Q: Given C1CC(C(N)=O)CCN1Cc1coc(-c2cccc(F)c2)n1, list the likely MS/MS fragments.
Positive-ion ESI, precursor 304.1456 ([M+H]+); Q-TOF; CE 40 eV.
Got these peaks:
MZ: 101.0391 121.0452 141.1028 148.0561 176.0513
rel_int: 6.9 100.0 4.9 39.0 19.3
label: - - [C7H13N2O+] [C9H7FN+] [C10H7FNO+]
